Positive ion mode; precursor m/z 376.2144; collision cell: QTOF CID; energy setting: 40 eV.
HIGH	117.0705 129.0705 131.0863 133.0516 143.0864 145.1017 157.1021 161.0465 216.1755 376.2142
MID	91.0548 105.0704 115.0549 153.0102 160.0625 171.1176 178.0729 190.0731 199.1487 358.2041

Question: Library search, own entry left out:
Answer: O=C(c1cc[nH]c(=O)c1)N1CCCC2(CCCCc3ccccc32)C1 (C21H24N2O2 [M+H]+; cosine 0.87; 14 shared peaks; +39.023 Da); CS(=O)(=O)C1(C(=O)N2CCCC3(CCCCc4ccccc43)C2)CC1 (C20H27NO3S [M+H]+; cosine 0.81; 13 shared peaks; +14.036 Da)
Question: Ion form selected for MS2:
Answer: [M+H]+
Question: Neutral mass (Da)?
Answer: 375.2059
Question: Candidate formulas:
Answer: C10H28F2N9O2P (-0.1 ppm), C18H33NO5S (-2.2 ppm), C22H25N5O (+3.2 ppm), C12H31FN5O5P (+6.5 ppm), C11H27F2N7O5 (+7.9 ppm); 41 CHNOPSFCl formulas within 10 ppm
Question: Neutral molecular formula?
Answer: C22H25N5O
Question: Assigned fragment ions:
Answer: 161.0465 C7H5N4O+, 157.1021 C12H13+, 133.0516 C6H5N4+
Question: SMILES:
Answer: O=C(Cc1nc2ncccn2n1)N1CCCC2(CCCCc3ccccc32)C1
